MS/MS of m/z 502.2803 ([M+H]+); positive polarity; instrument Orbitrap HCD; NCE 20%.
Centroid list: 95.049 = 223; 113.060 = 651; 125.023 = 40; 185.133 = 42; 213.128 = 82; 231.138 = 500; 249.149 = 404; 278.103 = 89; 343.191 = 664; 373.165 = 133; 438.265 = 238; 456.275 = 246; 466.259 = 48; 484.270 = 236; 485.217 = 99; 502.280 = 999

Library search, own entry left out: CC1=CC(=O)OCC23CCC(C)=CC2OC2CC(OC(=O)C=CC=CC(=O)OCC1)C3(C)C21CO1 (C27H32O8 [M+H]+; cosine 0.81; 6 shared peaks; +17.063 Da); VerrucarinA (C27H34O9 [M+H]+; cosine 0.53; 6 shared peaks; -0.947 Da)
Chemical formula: C28H39NO7
Biosynthetic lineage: Terpenoids / Pseudoalkaloids
SMILES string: CC(C)C(C(=O)O)N1Cc2c(cc(O)c3c2OC2(C3)C(C)CCC3C(C)(C)C(O)C(O)CC32C)C1=O
Where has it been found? Stachybotrys chartarum
